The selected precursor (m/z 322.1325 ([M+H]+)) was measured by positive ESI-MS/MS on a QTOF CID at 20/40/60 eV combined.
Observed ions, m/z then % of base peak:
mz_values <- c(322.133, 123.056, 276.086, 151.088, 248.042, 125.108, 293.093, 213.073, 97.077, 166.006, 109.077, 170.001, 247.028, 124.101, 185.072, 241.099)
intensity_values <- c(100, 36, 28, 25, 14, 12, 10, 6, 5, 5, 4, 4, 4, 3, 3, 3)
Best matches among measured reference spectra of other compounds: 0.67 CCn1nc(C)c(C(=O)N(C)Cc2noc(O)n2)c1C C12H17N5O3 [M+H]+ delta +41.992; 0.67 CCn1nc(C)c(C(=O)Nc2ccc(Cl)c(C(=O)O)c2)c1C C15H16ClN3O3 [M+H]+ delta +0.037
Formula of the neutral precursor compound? C16H20ClN3O2
Annotated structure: CCOc1c(Cl)cccc1NC(=O)c1c(C)nn(CC)c1C
